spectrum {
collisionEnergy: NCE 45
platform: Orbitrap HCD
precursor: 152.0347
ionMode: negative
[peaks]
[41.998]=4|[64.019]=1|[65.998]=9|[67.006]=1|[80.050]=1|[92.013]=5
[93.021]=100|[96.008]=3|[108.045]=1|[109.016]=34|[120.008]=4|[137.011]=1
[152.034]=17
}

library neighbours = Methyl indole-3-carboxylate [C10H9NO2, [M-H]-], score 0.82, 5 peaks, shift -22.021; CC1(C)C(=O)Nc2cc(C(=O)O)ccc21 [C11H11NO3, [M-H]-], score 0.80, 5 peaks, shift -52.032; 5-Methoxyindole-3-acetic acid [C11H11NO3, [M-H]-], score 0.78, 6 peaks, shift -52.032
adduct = [M-H]-
neutral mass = 153.0426
formula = C7H7NO3
groups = ester, methoxy, pyridine
smiles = c1cc(O)cnc1C(=O)OC
